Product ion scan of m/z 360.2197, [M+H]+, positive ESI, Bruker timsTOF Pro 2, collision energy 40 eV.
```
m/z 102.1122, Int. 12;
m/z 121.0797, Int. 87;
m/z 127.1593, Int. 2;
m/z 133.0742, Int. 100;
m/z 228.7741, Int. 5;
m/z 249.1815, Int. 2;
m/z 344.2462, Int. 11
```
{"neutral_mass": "359.2121", "candidate_formulas": "C19H26FN5O (+0.8 ppm), C18H31ClFN3O (-4.3 ppm), C19H29N5S (-5.4 ppm), C13H28F3N5O3 (-5.6 ppm), C11H27F2N7O4 (+8.8 ppm); 28 CHNOPSFCl formulas within 10 ppm", "formula": "C19H26FN5O", "fragments": "133.0742 C8H9N2+", "smiles": "CCN1C(=O)CCC(CNC(C)c2cncc(F)c2)C1c1cnn(C)c1"}
